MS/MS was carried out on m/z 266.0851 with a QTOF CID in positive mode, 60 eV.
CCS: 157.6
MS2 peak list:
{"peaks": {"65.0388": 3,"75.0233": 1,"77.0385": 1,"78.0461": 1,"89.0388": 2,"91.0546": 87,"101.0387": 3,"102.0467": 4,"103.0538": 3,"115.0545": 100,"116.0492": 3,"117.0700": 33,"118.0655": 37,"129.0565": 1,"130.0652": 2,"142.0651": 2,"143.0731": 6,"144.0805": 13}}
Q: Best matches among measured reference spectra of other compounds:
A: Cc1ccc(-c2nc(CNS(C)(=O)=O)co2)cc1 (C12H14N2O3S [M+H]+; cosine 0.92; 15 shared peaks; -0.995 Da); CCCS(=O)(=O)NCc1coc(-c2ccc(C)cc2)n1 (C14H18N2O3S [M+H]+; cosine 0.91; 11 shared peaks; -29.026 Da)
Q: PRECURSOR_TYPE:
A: [M+H]+
Q: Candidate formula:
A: C13H15NO3S
Q: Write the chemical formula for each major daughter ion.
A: 144.0805 C10H10N+; 143.0731 C10H9N+; 118.0655 C8H8N+; 91.0546 C7H7+
Q: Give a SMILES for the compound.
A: CCS(=O)(=O)Cc1coc(-c2ccc(C)cc2)n1
